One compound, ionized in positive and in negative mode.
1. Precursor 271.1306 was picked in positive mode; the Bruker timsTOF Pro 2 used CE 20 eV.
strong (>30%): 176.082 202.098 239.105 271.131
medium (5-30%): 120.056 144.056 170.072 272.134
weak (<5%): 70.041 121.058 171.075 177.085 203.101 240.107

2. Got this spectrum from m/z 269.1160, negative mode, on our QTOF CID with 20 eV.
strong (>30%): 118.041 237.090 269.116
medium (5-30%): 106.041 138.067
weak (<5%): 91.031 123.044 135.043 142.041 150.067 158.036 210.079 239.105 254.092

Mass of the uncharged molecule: 270.1233 from 271.1306 as [M+H]+, 270.1233 from 269.1160 as [M-H]-.
Question: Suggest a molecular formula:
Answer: C13H14N6O
Question: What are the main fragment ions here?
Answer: from the [M+H]+ precursor, 239.105 C12H11N6+; 202.098 C11H12N3O+; 176.082 C9H10N3O+; 170.072 C10H8N3+; 120.056 C6H6N3+
Question: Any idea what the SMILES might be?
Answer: C(#N)c1ccnc(N2CC(OC)CC2c2ncn[nH]2)c1
